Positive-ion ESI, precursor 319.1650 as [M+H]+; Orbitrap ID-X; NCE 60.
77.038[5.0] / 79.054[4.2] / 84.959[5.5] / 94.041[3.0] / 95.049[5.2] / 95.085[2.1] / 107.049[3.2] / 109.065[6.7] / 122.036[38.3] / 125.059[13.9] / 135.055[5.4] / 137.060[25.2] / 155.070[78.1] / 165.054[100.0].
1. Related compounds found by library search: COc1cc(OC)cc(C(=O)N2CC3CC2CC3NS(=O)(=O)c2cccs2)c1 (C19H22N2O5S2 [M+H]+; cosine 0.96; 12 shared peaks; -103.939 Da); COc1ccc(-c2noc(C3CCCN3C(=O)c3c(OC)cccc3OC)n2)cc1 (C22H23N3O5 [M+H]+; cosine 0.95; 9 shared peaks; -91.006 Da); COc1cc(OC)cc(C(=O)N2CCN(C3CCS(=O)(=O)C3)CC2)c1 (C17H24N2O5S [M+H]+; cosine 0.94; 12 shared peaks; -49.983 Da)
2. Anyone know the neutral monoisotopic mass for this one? 318.1580
3. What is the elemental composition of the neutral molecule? C17H22N2O4
4. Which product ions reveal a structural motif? 77.038 = phenyl
5. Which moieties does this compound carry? amide; methoxy; tertiary amine; benzene ring; furan
6. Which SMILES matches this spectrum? C(NC(=O)c1cc(OC)cc(OC)c1)C(c1ccco1)N(C)C
